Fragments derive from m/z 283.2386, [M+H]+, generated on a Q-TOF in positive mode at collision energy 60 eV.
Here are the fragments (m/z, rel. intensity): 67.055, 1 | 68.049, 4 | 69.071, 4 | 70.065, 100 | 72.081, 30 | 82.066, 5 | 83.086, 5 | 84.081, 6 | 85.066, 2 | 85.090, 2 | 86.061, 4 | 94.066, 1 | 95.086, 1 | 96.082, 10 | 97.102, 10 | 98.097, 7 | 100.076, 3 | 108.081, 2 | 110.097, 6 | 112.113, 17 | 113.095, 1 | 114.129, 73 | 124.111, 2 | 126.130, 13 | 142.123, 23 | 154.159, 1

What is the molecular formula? C16H30N2O2. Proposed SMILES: CC1(C)COC(C)CN1CC(=O)N1CC(C)CC(C)C1.
